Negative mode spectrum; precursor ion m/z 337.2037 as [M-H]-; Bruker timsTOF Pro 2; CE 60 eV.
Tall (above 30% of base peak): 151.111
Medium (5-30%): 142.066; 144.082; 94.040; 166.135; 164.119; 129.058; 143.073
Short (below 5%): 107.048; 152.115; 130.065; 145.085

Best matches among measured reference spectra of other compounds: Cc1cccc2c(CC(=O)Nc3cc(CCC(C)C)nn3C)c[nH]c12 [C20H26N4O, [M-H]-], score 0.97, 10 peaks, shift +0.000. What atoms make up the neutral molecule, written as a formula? C20H26N4O. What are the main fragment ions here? 166.135 C9H16N3-, 164.119 C9H14N3-, 144.082 C10H10N-, 142.066 C10H8N-, 94.040 C4H4N3-. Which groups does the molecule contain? amide; benzene ring; indole; pyrazole. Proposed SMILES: Cc1cccc2[nH]cc(CC(=O)Nc3cc(CCC(C)C)nn3C)c12.
